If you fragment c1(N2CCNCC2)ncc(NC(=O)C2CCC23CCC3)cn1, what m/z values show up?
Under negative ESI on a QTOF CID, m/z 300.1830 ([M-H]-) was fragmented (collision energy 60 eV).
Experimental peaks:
abundant (above 30% of base peak) at m/z 108.0440 [C6H6NO-] / 121.0522 [C5H5N4-] / 134.0597 / 175.0621 [C8H7N4O-] / 178.1101 [C8H12N5-].
less abundant (5-30%) at m/z 107.0482 [C7H7O-] / 187.0619 [C9H7N4O-] / 232.1211 [C11H14N5O-].
CCS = 183.4
